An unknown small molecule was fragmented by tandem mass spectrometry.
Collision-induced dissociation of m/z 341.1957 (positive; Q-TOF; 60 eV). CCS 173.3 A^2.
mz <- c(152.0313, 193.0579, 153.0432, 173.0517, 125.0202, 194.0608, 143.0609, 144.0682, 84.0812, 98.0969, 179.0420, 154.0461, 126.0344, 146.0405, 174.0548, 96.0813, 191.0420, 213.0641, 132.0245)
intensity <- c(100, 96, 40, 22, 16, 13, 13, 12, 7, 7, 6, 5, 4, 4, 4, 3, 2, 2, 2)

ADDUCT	[M+H]+
PRECURSOR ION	C17H24F3N4+
DIAGNOSTIC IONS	84.0812 = tetrahydropyridinium (piperidine type)
FORMULA	C17H23F3N4
SMILES	CN(C)C1CCN(CCNc2ccc(C(F)(F)F)c(C#N)c2)CC1
